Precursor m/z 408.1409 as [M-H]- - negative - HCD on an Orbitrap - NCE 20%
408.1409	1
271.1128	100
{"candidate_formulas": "C14H27F4N3O2S2 (+0.2 ppm), C15H27ClF3NO6 (+0.7 ppm), C24H21F2NO3 (-1.9 ppm), C18H26ClF2NO5 (+3.5 ppm); 75 CHNOPSFCl formulas within 5 ppm", "formula": "C24H21F2NO3", "groups": "lactam; phenol; alcohol; benzene ring; aryl fluoride", "name": "Ezetimibe", "smiles": "O=C1C(CCC(O)c2ccc(F)cc2)C(c2ccc(O)cc2)N1c1ccc(F)cc1"}
